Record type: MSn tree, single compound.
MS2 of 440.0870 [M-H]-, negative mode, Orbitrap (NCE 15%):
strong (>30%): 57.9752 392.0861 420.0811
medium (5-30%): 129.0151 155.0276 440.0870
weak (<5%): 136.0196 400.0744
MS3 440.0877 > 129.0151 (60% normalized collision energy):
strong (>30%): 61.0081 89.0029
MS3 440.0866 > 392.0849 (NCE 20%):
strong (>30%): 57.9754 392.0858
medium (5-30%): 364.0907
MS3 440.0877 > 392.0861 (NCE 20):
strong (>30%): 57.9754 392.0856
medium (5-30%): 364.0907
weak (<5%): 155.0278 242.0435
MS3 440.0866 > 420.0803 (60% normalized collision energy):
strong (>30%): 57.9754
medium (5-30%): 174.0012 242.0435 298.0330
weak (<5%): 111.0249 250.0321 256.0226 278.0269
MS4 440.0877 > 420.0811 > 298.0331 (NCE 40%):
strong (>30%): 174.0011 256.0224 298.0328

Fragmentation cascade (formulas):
C22H16F2N3O3S- -(FH)-> C22H15FN3O3S-
What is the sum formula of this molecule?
C22H17F2N3O3S
In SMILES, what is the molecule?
c1ccc(-c2csc3nc(C)c(C)c(=O)n23)cc1NC(=O)COc1ccc(F)cc1F
